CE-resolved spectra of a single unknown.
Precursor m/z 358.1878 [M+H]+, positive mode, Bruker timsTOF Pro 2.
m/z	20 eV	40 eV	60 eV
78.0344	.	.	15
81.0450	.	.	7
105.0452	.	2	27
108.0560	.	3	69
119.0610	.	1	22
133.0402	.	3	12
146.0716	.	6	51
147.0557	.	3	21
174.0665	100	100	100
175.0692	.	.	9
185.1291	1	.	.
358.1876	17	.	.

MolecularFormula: C18H23N5O3. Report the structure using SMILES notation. C1CC(NC(=O)c2cnc3cc(C)nn3c2C)C(C2CCCO2)NC1=O.
